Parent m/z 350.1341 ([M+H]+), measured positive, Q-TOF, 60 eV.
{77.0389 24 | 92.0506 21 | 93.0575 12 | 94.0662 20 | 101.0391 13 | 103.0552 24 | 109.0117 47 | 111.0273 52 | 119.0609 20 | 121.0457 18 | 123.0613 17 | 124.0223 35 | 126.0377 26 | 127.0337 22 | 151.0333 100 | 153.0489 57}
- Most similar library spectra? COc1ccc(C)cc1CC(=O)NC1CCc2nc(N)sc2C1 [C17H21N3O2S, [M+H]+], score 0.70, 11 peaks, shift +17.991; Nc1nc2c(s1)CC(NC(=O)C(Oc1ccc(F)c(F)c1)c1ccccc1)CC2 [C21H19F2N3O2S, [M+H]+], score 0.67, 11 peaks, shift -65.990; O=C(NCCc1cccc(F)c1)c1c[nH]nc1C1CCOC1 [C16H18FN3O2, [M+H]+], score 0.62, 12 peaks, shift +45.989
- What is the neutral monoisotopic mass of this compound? 349.1260
- Top-ranked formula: C17H20FN3O2S
- Note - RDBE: 9
- Propose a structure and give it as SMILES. COC(C)(C(=O)NC1CCc2nc(N)sc2C1)c1ccccc1F
